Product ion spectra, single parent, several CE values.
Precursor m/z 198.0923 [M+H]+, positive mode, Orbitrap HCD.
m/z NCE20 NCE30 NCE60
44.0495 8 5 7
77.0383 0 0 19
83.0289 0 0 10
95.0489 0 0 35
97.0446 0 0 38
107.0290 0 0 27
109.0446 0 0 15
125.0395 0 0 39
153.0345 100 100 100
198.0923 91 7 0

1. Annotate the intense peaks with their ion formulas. 153.0345 C8H6FO2+, 125.0395 C7H6FO+, 109.0446 C7H6F+, 107.0290 C7H4F+, 97.0446 C6H6F+, 95.0489 C6H7O+, 77.0383 C6H5+
2. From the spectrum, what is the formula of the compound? C10H12FNO2
3. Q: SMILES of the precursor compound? CN(C)Cc1cc(C(=O)O)ccc1F
4. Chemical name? 3-[(dimethylamino)methyl]-4-fluorobenzoic acid
